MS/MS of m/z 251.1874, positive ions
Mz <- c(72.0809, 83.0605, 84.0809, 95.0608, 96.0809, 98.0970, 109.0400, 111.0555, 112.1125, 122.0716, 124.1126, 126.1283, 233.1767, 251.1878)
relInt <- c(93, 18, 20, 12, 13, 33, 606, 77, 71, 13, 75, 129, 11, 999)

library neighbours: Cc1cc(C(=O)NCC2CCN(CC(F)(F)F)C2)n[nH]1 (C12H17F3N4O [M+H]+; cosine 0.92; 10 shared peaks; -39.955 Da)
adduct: [M+H]+
candidate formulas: C10H23FN4O2 (-1.5 ppm), C13H22N4O (+3.0 ppm), C11H27N2O2P (-3.6 ppm), C12H26O5 (+8.4 ppm); 5 CHNOPSFCl formulas within 10 ppm
formula: C13H22N4O
fragments: 126.1283 C8H16N+; 124.1126 C8H14N+; 112.1125 C7H14N+; 111.0555 C5H7N2O+; 109.0400 C5H5N2O+; 98.0970 C6H12N+; 72.0809 C4H10N+
smiles: CCN1CCCC(CNC(=O)c2ccn(C)n2)C1
instrument: Bruker timsTOF Pro 2
collision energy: stepped 20/40/60 eV
ccs: 156.0
